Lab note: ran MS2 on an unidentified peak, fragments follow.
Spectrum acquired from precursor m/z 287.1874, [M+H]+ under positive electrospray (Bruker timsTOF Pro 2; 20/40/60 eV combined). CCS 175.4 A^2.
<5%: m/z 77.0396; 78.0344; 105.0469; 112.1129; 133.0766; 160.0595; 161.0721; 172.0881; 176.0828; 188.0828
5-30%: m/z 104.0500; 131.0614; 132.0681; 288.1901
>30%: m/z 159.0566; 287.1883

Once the [M+H]+ adduct is accounted for, M = 287.1874 - 1.0073 = 286.1801 Da.
Within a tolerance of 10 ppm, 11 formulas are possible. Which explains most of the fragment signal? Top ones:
C8H24ClFN8 +1.7 ppm, 50%
C16H22N4O +2.7 ppm, 87%
C11H22F4N4 +7.2 ppm, 52%
C9H19FN10 +8.1 ppm, 21%
Formula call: C16H22N4O | +2.7 ppm | RDBE 8
Annotated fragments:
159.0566 C9H7N2O+, loss of C7H16N2
131.0614 C8H7N2+, loss of C8H16N2O
Fragments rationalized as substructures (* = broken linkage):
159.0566 *C(=O)c1ccn2c(C)cnc2c1
131.0614 *c1ccn2c(C)cnc2c1
Verdict: Cc1cnc2cc(C(=O)NCC3(C)CCCNC3)ccn12 (formula C16H22N4O).
